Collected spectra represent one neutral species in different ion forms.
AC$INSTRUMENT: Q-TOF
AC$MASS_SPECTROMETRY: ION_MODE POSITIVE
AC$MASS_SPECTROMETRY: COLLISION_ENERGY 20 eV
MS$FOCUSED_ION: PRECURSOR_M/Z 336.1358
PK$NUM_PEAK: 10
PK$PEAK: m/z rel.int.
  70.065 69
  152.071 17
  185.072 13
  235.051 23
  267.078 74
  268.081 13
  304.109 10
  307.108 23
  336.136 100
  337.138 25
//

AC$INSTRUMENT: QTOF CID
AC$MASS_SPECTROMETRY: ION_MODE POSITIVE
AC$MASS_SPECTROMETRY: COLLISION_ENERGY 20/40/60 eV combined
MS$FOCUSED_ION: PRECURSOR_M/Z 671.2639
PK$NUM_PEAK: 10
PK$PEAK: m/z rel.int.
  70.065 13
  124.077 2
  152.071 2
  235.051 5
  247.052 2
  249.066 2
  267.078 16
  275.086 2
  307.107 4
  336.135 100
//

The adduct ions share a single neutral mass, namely 335.1285 from 336.1358 as [M+H]+; 335.1283 from 671.2639 as [2M+H]+.
Question: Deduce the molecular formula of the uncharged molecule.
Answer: C16H18FN3O4
Question: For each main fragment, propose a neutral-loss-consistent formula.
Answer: from the [2M+H]+ precursor, 336.135 C16H19FN3O4+; 267.078 C12H12FN2O4+; 235.051 C11H8FN2O3+; 70.065 C4H8N+
Question: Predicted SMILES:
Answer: C1CC1N1CC(C(=O)Nc2ccc(F)c(NC(=O)OC)c2)CC1=O
Question: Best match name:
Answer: methyl N-[5-(1-cyclopropyl-5-oxopyrrolidine-3-amido)-2-fluorophenyl]carbamate
